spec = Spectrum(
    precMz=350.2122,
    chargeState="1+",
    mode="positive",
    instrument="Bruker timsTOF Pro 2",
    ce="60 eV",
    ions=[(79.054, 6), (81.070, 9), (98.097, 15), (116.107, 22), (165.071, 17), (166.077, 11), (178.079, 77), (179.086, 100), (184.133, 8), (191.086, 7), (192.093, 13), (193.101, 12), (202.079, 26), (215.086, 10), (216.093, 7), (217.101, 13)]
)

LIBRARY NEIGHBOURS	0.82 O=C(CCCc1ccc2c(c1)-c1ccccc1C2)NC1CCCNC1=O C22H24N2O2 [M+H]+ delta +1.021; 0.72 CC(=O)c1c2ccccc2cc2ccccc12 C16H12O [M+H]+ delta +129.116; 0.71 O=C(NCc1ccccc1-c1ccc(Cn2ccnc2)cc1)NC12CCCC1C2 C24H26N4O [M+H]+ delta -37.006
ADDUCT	[M+H]+
NEUTRAL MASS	349.2042
FORMULA	C23H27NO2
RDBE	11
SMILES	O=C(CCCc1ccc2c(c1)-c1ccccc1C2)N1CCC(CO)CC1
